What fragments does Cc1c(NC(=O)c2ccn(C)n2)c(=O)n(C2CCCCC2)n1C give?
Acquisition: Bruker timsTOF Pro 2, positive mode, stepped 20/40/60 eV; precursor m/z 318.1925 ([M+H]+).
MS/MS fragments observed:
[109.0407, 999] <C5H5N2O+>, [218.1045, 579] <C10H12N5O+>, [236.1148, 661] <C10H14N5O2+>, [300.1826, 45] <C16H22N5O+>, [318.1926, 273] <C16H24N5O2+>
